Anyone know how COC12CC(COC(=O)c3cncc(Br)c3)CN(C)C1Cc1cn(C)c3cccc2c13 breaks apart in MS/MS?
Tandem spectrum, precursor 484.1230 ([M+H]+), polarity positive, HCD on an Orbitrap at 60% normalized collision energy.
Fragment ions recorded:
168.0807 42 C12H10N+
182.0963 96 C13H12N+
196.0993 49 C13H12N2+
211.1227 85 C14H15N2+
221.1071 91 C15H13N2+
235.1226 100 C16H15N2+
236.1305 47 C16H16N2+
251.1538 59 C17H19N2+
